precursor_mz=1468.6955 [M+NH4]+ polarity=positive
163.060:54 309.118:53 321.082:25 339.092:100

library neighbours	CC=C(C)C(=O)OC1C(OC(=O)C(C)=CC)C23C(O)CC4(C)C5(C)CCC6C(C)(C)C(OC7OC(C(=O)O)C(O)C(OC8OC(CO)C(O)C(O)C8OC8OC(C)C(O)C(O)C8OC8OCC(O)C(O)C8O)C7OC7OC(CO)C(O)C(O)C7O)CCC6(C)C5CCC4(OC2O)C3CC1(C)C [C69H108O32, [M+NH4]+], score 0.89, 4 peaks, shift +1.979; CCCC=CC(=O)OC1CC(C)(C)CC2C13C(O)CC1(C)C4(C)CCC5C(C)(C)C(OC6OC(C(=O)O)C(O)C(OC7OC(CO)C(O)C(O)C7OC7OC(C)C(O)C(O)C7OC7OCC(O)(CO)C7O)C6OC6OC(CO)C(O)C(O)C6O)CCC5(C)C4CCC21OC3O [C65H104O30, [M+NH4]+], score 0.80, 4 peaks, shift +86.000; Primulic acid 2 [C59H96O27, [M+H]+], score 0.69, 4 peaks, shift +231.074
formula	C68H106O33
class	Terpene glycosides
smiles	CC=C(C)C(=O)OC1C(OC(C)=O)C23C(O)OC4(CCC5C6(C)CCC(OC7OC(C(=O)O)C(O)C(OC8OC(CO)C(O)C(O)C8OC8OC(C)C(O)C(O)C8OC8OCC(O)C(O)C8O)C7OC7OC(CO)C(O)C(O)C7O)C(C)(C)C6CCC5(C)C4(C)CC2OC(C)=O)C3CC1(C)C
instrument	Orbitrap ID-X
collision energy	NCE 15%
